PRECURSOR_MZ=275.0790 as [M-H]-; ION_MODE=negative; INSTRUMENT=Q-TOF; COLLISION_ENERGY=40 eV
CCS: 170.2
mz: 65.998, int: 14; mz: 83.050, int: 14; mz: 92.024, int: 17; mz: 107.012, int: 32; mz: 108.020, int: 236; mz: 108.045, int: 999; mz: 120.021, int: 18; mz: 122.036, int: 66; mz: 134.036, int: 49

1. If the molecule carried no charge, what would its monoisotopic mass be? 276.0859
2. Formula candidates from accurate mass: C12H12N4O4 (+1.5 ppm), C7H15F3N4O2S (-1.8 ppm), C10H20ClF2O2P (+1.9 ppm); 33 CHNOPSFCl formulas within 10 ppm
3. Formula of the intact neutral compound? C12H12N4O4
4. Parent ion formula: C12H11N4O4-
5. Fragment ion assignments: 122.036 C5H4N3O-, 108.045 C6H6NO-, 108.020 C4H2N3O-
6. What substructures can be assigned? carboxylic acid; amide; pyrazole
7. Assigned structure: O=C(O)Cn1cc(NC(=O)c2cc(C3CC3)on2)cn1
